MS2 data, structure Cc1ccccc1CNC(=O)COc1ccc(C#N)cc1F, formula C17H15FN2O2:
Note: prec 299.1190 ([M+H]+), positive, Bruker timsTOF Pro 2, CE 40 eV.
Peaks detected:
105.070:100[C8H9+] 79.055:9[C6H7+] 103.054:9[C8H7+] 150.035:9[C8H5FNO+] 77.039:8[C6H5+] 122.040:5[C7H5FN+]
